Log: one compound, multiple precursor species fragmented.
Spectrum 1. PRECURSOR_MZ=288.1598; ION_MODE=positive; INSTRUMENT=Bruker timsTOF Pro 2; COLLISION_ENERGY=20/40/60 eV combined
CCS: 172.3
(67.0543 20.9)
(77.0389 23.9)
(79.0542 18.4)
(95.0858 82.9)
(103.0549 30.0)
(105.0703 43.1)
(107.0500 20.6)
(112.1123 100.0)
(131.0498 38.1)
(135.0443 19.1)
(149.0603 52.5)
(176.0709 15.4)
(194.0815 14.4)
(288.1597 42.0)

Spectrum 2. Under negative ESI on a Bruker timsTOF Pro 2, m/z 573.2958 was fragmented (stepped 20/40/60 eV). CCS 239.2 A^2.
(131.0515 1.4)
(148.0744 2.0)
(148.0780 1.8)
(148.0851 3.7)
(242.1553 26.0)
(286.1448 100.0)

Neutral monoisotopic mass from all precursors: 287.1525 from 288.1598 as [M+H]+, 287.1515 from 573.2958 as [2M-H]-.
Formula	C17H21NO3
Fragments	from the [M+H]+ precursor, 149.0603 C9H9O2+, 131.0498 C9H7O+, 112.1123 C7H14N+, 105.0703 C8H9+, 95.0858 C7H11+
Smiles	C1(CNC(=O)CCc2ccc(C(=O)O)cc2)CC=CCC1
Name	4-(2-{[(cyclohex-3-en-1-yl)methyl]carbamoyl}ethyl)benzoic acid
